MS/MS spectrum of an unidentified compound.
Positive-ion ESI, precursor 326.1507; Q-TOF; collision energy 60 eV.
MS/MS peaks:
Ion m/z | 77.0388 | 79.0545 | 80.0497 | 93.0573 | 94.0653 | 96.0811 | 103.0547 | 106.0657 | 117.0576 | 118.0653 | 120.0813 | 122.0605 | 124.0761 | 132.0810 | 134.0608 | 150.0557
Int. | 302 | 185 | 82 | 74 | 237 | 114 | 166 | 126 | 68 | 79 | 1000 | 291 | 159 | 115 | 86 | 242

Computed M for [M+H]+: 326.1507 - 1.0073 = 325.1434
The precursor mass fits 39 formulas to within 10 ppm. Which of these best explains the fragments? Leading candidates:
C15H20FN3O4 -1.1 ppm, 100%
C18H19N3O3 +2.4 ppm, 100%
C16H24NO4P -2.7 ppm, 100%
Tie-break: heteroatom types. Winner C18H19N3O3 (+2.4 ppm, RDBE 11); runner-up C15H20FN3O4 needs more element kinds.
Sub-formulas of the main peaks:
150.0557 C8H8NO2+, loss of C10H12N2O
122.0605 C7H8NO+, loss of C11H12N2O2
120.0813 C8H10N+, loss of C10H10N2O3
94.0653 C6H8N+, loss of C12H12N2O3
77.0388 C6H5+, loss of C12H15N3O3; phenyl
Assign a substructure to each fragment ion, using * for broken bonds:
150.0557 *C(=O)c1noc2c1CCCC2
122.0605 *c1noc2c1CCCC2
120.0813 *N1CCc2ccccc21
77.0388 *c1ccccc1*
Formula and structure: C18H19N3O3; O=C(NCC(=O)N1CCc2ccccc21)c1noc2c1CCCC2
